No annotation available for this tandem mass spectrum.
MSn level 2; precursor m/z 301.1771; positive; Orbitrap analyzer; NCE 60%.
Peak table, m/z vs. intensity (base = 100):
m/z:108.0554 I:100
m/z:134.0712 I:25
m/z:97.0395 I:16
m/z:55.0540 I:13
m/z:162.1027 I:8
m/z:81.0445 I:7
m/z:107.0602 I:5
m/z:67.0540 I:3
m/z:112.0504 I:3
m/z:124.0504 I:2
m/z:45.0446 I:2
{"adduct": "[M+H]+", "formula": "C15H20N6O", "smiles": "CCOc1cc(NC2CCN(c3cnccn3)CC2)ncn1"}
